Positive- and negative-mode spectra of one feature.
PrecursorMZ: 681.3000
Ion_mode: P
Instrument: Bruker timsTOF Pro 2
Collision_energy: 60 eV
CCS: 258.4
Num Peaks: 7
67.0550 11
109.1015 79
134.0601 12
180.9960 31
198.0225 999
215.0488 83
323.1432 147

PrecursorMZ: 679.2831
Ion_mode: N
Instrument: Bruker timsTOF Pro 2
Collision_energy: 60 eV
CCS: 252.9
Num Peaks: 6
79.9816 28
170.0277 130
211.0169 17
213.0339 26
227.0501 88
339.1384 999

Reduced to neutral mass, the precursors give 340.1464 from 681.3000 as [2M+H]+, 340.1452 from 679.2831 as [2M-H]-.
Formula	C16H24N2O4S
Fragments	from the [2M+H]+ precursor, 198.0225 C8H8NO3S+, 180.9960 C8H5O3S+, 109.1015 C8H13+
Smiles	Cc1c(C(=O)NCC2(O)CCCCCC2)cccc1S(N)(=O)=O
